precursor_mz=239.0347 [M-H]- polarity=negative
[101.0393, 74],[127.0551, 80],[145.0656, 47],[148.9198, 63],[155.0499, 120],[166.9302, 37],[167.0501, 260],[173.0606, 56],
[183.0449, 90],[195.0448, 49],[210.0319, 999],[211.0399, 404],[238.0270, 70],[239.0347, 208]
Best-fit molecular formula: C14H8O4. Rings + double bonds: 11. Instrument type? Orbitrap ID-X. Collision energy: 60% (normalized).
